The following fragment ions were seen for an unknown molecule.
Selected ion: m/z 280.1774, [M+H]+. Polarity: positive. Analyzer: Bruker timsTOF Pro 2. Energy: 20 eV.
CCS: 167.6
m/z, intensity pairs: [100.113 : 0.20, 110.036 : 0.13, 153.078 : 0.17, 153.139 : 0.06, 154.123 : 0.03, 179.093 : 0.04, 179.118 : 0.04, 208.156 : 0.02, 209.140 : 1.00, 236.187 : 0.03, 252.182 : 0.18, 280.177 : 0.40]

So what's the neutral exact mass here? 279.1695. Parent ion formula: C13H22N5O2+. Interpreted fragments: 252.182 C12H22N5O+, 209.140 C10H17N4O+, 179.118 C10H15N2O+, 179.093 C8H11N4O+, 153.139 C9H17N2+, 153.078 C6H9N4O+, 110.036 C4H4N3O+, 100.113 C6H14N+. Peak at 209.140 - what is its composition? C10H17N4O+. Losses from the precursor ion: CO (carbon monoxide) to 252.182. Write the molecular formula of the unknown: C13H21N5O2. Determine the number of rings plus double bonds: 6. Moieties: amide, lactam, piperazine. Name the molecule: 3-methyl-4-(2-methyl-2H-1,2,3-triazole-4-carbonyl)-1-(2-methylpropyl)piperazin-2-one. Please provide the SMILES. CC(C)CN1CCN(C(=O)c2cnn(C)n2)C(C)C1=O.
